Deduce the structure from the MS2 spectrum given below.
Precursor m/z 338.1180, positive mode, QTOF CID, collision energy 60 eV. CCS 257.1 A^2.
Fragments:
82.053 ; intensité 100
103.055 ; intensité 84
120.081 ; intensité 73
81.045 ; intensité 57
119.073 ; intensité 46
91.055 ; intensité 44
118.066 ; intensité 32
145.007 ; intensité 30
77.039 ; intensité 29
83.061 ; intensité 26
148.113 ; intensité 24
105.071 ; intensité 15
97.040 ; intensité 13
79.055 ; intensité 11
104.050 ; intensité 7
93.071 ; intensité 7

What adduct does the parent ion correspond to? [M+H]+
Give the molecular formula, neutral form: C15H19N3O4S
Substructure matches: carboxylic acid, sulfonamide, benzene ring, pyrazole
Assigned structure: CCN(C(Cc1ccccc1)C(=O)O)S(=O)(=O)c1cnn(C)c1
